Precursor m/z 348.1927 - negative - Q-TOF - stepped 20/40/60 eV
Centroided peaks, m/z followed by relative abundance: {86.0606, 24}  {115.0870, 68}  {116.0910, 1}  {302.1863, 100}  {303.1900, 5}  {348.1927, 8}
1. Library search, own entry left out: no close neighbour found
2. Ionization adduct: [M+HCOO]-
3. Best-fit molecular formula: C17H25N3O2
4. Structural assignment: CC(C)(CNC(=O)NC1CCCCc2ccccc21)C(N)=O
